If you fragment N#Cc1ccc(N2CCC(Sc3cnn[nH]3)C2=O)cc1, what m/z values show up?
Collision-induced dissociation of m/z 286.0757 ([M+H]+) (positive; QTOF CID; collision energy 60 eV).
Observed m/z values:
| Product m/z | RelativeIntensity | assignment |
| ----- | ----- | ----- |
| 72.9988 | 18 |  |
| 102.0343 | 100 | C7H4N+ |
| 129.0451 | 50 | C8H5N2+ |
| 130.0415 | 19 |  |
| 130.0660 | 11 | C9H8N+ |
| 131.0606 | 17 | C8H7N2+ |
| 142.0532 | 27 | C9H6N2+ |
| 144.0323 | 11 |  |
| 155.0610 | 13 | C10H7N2+ |
| 157.0769 | 20 | C10H9N2+ |
| 184.0872 | 17 |  |
| 185.0731 | 28 | C11H9N2O+ |
